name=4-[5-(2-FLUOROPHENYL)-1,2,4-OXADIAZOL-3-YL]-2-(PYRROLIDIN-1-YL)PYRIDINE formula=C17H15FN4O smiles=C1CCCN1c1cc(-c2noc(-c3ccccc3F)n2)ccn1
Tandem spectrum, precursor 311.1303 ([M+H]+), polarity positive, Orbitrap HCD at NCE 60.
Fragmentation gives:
strong (>30%): 148.0504 190.0973
medium (5-30%): 55.0541 123.0239 188.0817 269.0833 309.1146 311.1303
